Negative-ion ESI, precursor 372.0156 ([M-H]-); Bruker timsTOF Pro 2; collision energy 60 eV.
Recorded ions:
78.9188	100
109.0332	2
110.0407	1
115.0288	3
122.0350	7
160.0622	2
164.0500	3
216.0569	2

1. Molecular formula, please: C17H13BrFN3O
2. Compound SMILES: c1(-n2nc(NC(=O)c3cccc(Br)c3)cc2C)cccc(F)c1
